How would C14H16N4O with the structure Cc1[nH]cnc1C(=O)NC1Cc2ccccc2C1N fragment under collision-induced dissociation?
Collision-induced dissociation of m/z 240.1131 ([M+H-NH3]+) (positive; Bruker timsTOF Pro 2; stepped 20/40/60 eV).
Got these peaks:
strong (>30%): 109.0405 [C5H5N2O+] 132.0818 [C9H10N+]
medium (5-30%): 81.0450 [C4H5N2+] 115.0555 [C9H7+] 117.0584 [C8H7N+] 240.1138 [C14H14N3O+]
weak (<5%): 130.0663 [C9H8N+]
Ion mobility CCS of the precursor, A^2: 152.3
